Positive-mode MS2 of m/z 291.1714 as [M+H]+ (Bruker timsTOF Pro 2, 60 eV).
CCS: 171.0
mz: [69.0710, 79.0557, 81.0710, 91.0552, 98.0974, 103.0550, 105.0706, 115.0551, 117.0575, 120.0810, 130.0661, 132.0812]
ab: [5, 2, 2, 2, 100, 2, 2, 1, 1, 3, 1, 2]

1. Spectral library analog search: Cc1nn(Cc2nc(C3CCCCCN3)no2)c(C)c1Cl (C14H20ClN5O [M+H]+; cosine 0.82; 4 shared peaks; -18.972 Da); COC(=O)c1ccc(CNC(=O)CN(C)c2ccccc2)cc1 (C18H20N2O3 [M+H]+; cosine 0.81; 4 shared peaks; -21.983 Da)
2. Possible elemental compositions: C16H22N2O3 (+3.7 ppm), C14H24F2N2S (+4.5 ppm), C14H19FN6 (-4.8 ppm), C13H26N2O3S (-7.9 ppm); 16 CHNOPSFCl formulas within 10 ppm
3. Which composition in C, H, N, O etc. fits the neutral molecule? C16H22N2O3
4. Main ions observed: 98.0974 C6H12N+; 69.0710 C5H9+
5. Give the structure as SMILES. CC1CCCN1CC(=O)NC(Cc1ccccc1)C(=O)O
6. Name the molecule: (2S)-2-[2-(2-methylpyrrolidin-1-yl)acetamido]-3-phenylpropanoic acid
